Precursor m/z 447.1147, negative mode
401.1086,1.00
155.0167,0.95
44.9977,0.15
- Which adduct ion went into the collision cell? [M+HCOO]-
- Exact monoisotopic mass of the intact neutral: 402.1162
- Which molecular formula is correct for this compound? C19H19FN4O3S
- Ion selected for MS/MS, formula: C20H20FN4O5S-
- Exercise: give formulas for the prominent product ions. 401.1086 C19H18FN4O3S-; 155.0167 C7H7O2S-
- Which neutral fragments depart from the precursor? CH2O2 (formic acid from the adduct) to 401.1086
- Any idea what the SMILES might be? Cc1ccc(S(=O)(=O)CCC(=O)Nc2ncn(Cc3cccc(F)c3)n2)cc1
- MS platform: Orbitrap ID-X
- Which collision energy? NCE 20%
